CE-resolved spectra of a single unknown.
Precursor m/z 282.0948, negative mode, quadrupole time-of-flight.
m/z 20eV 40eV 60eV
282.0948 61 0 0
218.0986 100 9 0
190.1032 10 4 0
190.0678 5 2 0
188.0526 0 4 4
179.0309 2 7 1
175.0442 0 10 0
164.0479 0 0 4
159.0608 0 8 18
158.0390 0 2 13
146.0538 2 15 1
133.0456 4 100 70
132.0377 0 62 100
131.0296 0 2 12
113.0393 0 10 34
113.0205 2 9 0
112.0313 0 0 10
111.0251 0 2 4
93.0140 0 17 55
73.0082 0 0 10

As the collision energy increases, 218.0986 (C13H13FNO-) gives way to 132.0377 (C9H5F-) as the dominant ion.
ADDUCT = [M-H]-
FRAGMENTS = 218.0986 C13H13FNO-; 146.0538 C10H7F-; 133.0456 C9H6F-; 132.0377 C9H5F-; 131.0296 C9H4F-; 113.0393 C9H5-; 93.0140 C6H2F-; 73.0082 C6H-
FORMULA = C14H15F2NO3
SMILES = N(C)(C(=O)C1CC1c1ccc(F)cc1F)C(C)C(=O)O
NAME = 2-{1-[2-(2,4-difluorophenyl)cyclopropyl]-N-methylformamido}propanoic acid
